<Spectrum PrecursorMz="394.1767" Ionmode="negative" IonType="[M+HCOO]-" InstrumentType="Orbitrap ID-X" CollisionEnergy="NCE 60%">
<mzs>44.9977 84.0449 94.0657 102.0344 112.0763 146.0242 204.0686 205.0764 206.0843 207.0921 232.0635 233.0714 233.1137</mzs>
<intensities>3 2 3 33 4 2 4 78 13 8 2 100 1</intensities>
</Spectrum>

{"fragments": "233.0714 C15H9N2O-, 207.0921 C14H11N2-, 206.0843 C14H10N2-, 205.0764 C14H9N2-, 112.0763 C6H10NO-, 94.0657 C6H8N-", "formula": "C21H23N3O2", "groups": "alcohol; urea; benzene ring; indole; piperidine", "smiles": "C1(O)CCC(C)N(C(=O)Nc2c(-c3ccccc3)[nH]c3ccccc23)C1"}
